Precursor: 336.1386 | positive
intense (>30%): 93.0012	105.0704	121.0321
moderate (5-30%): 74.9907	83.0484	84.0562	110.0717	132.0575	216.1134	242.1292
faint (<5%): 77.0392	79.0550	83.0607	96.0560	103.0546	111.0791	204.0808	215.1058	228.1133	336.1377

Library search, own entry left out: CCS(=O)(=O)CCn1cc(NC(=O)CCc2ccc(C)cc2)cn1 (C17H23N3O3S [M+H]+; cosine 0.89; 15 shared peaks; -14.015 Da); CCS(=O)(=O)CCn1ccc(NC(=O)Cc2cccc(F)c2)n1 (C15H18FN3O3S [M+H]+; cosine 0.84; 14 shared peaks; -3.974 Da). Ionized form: [M+H]+. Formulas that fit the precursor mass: C16H21N3O3S (+2.9 ppm), C13H25ClF3NOS (+4.7 ppm), C11H22ClN7OS (+5.4 ppm), C17H14FN7 (+5.5 ppm), C18H19F2NO3 (-5.9 ppm); 58 CHNOPSFCl formulas within 10 ppm. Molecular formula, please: C16H21N3O3S. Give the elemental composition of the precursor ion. C16H22N3O3S+. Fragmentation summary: 216.1134 C12H14N3O+, 121.0321 C4H9O2S+, 105.0704 C8H9+, 93.0012 C2H5O2S+, 84.0562 C3H6N3+. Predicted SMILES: CCS(=O)(=O)CCn1cc(NC(=O)Cc2ccccc2C)cn1. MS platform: Bruker timsTOF Pro 2. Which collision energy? 40 eV. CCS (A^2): 186.4.
